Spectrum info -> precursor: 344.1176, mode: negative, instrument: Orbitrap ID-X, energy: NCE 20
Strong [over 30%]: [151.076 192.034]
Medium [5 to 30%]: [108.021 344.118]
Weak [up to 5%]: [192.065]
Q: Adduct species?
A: [M-H]-
Q: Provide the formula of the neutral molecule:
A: C16H19N5O2S
Q: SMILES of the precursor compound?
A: CCCOc1ccc(OCCSc2nc3ncnc(N)c3[nH]2)cc1
